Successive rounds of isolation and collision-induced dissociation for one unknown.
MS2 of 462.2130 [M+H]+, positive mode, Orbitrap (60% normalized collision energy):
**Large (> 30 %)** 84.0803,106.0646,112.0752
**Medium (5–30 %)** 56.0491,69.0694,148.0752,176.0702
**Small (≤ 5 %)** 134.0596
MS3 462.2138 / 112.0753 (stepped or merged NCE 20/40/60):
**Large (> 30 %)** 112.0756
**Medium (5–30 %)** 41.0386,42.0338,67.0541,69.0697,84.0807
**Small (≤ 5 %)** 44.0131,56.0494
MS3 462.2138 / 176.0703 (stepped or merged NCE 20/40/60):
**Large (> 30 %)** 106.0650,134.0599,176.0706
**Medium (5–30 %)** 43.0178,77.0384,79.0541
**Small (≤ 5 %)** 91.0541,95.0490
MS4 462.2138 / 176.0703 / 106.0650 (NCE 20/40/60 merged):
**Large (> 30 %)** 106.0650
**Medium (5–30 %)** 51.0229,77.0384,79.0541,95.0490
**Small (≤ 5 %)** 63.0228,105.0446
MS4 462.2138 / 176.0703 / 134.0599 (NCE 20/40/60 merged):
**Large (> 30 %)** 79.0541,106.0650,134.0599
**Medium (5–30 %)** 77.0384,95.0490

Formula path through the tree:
C25H28N5O4+, minus C19H18N4O3 gives C6H10NO+
C25H28N5O4+, minus C15H18N4O2 gives C10H10NO2+, minus C3H2O2 gives C7H8N+
C25H28N5O4+, minus C15H18N4O2 gives C10H10NO2+, minus C2H2O gives C8H8NO+
Formula: C25H27N5O4. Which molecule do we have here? N-[4-(5-{1-[2-(4-ACETAMIDOPHENYL)ACETYL]PIPERIDIN-3-YL}-1,2,4-OXADIAZOL-3-YL)PHENYL]ACETAMIDE. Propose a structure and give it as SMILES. CC(=O)Nc1ccc(CC(=O)N2CCCC(c3nc(-c4ccc(NC(C)=O)cc4)no3)C2)cc1.
